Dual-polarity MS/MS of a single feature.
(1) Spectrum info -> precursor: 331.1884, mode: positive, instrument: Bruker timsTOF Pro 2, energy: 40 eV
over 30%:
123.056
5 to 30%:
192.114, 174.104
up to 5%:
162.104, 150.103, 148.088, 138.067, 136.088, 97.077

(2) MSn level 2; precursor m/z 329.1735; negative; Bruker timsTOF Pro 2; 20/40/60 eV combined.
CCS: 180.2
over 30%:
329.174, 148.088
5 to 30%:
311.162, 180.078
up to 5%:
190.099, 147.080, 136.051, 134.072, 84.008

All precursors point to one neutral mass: 330.1811 from 331.1884 as [M+H]+; 330.1808 from 329.1735 as [M-H]-.
- Molecular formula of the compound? C16H22N6O2
- For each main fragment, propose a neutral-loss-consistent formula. from the [M-H]- precursor, 311.162 C16H19N6O-; 180.078 C8H10N3O2-; 148.088 C8H10N3-; 136.051 C6H6N3O-; 134.072 C7H8N3-
- 2D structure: C1(c2n[nH]c(C3CCC(CNC(=O)c4c(C)cnn4C)O3)n2)CC1
